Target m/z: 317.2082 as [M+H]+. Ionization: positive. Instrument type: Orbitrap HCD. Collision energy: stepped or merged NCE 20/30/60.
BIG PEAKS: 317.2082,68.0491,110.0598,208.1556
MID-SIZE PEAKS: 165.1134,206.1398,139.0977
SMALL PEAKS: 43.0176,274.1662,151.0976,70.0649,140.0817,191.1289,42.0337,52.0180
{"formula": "C16H24N6O", "name": "2-{4-[(3,5-dimethyl-1,2-oxazol-4-yl)methyl]piperazin-1-yl}-N,N-dimethylpyrimidin-4-amine", "smiles": "Cc1noc(C)c1CN1CCN(c2nccc(N(C)C)n2)CC1"}
